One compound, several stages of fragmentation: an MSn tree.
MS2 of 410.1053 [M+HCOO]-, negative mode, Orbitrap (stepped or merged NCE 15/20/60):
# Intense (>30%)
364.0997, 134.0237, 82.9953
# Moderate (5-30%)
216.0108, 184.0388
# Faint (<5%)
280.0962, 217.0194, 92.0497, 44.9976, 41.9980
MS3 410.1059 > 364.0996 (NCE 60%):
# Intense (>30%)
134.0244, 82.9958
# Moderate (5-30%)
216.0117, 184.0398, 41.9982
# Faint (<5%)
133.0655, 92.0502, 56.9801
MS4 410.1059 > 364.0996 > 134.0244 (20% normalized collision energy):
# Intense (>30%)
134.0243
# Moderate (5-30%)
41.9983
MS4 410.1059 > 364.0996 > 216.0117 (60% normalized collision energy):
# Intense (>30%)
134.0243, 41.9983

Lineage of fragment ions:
C22H20NO5S- -(CH2O2)-> C21H18NO3S- -(C14H14OS)-> C7H4NO2-
C22H20NO5S- -(CH2O2)-> C21H18NO3S- -(C10H12O)-> C11H6NO2S-
{"formula": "C21H19NO3S", "smiles": "c1c(C(=O)COc2cccc(NC(=O)c3cccs3)c2)ccc(C)c1C"}
